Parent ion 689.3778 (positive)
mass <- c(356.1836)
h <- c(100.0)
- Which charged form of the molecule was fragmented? [2M+Na]+
- What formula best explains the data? C19H27NO4
- Formula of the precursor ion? C38H54N2NaO8+
- How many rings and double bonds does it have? 7
- Instrument: Bruker timsTOF Pro 2
- Collision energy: 40 eV
- CCS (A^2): 274.9
